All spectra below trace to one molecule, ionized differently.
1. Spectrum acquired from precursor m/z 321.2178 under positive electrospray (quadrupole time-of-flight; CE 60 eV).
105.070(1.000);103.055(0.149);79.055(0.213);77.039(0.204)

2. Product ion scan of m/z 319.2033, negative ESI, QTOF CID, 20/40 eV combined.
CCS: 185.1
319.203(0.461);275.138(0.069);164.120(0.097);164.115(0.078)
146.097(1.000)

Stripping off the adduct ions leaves 320.2105 from 321.2178 as [M+H]+; 320.2106 from 319.2033 as [M-H]-.
Empirical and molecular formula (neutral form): C18H28N2O3
Product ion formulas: from the [M+H]+ precursor, 105.070 C8H9+; 103.055 C8H7+; 79.055 C6H7+; 77.039 C6H5+
Any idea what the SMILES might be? Cc1ccc(CN(CCO)C(=O)NC2CC(C)OC(C)C2)cc1
